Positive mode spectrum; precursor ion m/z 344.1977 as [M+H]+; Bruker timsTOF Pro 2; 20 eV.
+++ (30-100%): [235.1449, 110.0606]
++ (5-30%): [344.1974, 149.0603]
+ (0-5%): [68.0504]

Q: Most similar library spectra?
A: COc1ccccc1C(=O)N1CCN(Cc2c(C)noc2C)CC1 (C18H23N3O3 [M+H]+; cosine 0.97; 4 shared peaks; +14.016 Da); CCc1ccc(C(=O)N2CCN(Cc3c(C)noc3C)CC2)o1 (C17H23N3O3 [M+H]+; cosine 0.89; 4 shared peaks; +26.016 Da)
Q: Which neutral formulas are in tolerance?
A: C14H28F3N3OS (-0.3 ppm), C11H27ClFN7O2 (+1.6 ppm), C19H25N3O3 (+2.4 ppm), C11H30ClN7OS (-4.9 ppm), C14H26ClN7O (+4.9 ppm); 39 CHNOPSFCl formulas within 10 ppm
Q: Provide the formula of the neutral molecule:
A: C19H25N3O3
Q: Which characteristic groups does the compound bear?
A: amide, tertiary amine, benzene ring, piperazine
Q: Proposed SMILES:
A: CCOc1cccc(C(=O)N2CCN(Cc3c(C)noc3C)CC2)c1
